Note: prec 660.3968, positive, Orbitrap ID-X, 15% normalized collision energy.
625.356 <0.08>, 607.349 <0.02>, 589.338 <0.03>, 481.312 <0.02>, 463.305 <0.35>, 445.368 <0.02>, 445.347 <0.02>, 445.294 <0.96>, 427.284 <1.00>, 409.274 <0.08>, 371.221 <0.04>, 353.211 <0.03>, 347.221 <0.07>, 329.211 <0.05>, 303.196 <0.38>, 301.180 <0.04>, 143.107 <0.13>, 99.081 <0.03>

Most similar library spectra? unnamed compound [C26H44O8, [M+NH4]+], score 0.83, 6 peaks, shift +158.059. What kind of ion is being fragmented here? [M+NH4]+. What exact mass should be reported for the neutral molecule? 642.3615. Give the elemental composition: C33H54O12. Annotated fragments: 463.305 C27H43O6+; 445.294 C27H41O5+; 427.284 C27H39O4+; 303.196 C19H27O3+; 143.107 C8H15O2+. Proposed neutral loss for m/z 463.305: C6H15NO6. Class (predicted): Lipids and lipid-like molecules > Steroids and steroid derivatives > Bile acids, alcohols and derivatives. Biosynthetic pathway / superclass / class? Terpenoids; Steroids; Ecdysteroids. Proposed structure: CC(C)(CCC(O)C(C)(O)C1CCC2(O)C3=CC(=O)C4CC(O)C(O)CC4(C)C3CCC12C)OC1OC(CO)C(O)C(O)C1O. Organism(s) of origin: Rhaponticum carthamoides, Pfaffia iresinoides.
